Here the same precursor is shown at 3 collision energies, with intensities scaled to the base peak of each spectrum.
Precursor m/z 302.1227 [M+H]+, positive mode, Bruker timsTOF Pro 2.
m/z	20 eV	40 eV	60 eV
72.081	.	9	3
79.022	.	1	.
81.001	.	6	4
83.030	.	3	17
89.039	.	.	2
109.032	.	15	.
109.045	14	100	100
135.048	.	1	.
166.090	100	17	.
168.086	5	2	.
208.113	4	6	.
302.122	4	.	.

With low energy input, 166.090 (C6H16NO2S+) is the prominent product ion; with high energy input, 109.045 (C7H6F+) is.
fragments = 166.090 C6H16NO2S+, 109.045 C7H6F+, 109.032 C3H9O2S+
formula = C14H20FNO3S
smiles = CCS(=O)(=O)CC(C)N(C)C(=O)Cc1ccccc1F
